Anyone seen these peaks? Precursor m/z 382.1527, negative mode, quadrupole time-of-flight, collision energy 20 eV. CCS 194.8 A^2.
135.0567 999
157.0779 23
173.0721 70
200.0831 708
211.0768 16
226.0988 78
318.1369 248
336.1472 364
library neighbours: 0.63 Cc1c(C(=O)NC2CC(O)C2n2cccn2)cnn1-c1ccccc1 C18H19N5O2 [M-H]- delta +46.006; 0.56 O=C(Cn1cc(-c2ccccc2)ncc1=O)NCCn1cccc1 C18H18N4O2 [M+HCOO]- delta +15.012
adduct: [M+HCOO]-
candidate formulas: C12H24ClF4N3O (+0.3 ppm), C18H19N5O2 (+1.8 ppm), C17H24ClN3O2 (-3.6 ppm); 38 CHNOPSFCl formulas within 10 ppm
formula: C18H19N5O2
precursor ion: C19H20N5O4-
smiles: c1cnn(C2C(O)CC2NC(=O)c2cnn(-c3ccccc3C)c2)c1
